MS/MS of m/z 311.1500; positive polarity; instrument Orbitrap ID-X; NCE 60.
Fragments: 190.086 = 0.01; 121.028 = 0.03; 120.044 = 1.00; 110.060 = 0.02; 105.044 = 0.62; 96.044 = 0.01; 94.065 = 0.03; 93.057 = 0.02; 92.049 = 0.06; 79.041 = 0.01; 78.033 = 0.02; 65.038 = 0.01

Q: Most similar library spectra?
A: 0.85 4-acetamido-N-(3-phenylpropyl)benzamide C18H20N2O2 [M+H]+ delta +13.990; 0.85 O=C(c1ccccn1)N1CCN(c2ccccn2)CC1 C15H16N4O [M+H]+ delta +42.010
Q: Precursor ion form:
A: [M+H]+
Q: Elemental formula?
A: C17H18N4O2
Q: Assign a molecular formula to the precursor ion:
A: C17H19N4O2+
Q: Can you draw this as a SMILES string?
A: CCCC(=O)Nc1ccc(C(=O)NN=Cc2cccnc2)cc1
